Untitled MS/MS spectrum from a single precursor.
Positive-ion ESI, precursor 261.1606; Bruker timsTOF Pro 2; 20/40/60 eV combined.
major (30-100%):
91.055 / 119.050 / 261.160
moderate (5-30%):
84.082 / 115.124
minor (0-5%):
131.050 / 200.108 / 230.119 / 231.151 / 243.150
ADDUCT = [M+H]+
FORMULA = C15H20N2O2
GROUPS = amide, secondary amine, benzene ring, pyrrolidine
SMILES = CNCC1CCN(C(=O)C2COc3ccccc32)C1
NAME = {[1-(2,3-dihydro-1-benzofuran-3-carbonyl)pyrrolidin-3-yl]methyl}(methyl)amine
